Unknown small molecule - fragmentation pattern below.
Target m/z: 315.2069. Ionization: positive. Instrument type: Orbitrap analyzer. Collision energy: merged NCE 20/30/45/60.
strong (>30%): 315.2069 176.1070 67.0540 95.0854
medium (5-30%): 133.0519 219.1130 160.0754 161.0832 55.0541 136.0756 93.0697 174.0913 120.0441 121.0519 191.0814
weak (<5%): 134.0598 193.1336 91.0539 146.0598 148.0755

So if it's [M+H]+, the molecule itself is 315.2069 - 1.0073 = 314.1996 Da.
For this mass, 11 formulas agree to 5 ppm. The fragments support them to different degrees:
C19H26N2O2 +0.6 ppm, 100%
C12H26N8S -1.6 ppm, 47%
C16H27FN2O3 -3.0 ppm, 46%
C14H27ClN6 +3.3 ppm, 65%
In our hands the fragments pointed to C19H26N2O2: +0.6 ppm, RDBE 8.
Which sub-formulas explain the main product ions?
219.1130 C12H15N2O2+, loss of C7H12
176.1070 C11H14NO+, loss of C8H13NO
161.0832 C10H11NO+, loss of C9H16NO
160.0754 C10H10NO+, loss of C9H17NO
133.0519 C8H7NO+, loss of C11H20NO
95.0854 C7H11+, loss of C12H16N2O2
67.0540 C5H7+, loss of C14H20N2O2
Explained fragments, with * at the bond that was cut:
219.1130 *C(=O)NC1CCN(c2ccccc2OC)C1
176.1070 *C1CCN(c2ccccc2OC)C1
161.0832 *Oc1ccccc1N1CCC(*)C1
160.0754 *Oc1ccccc1N1CCC(*)C1
Note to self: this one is COc1ccccc1N1CCC(NC(=O)C(C2CC2)C2CC2)C1, C19H26N2O2.
